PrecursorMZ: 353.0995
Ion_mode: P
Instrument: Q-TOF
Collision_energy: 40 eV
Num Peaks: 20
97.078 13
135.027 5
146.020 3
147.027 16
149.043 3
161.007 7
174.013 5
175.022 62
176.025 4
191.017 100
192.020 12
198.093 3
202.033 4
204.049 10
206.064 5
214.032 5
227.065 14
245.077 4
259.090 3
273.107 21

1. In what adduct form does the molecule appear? [M+H]+
2. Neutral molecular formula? C16H20N2O3S2
3. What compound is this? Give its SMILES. c12ccccc1c(CS(C)(=O)=O)c(C(=O)N(C)C1CCNC1)s2
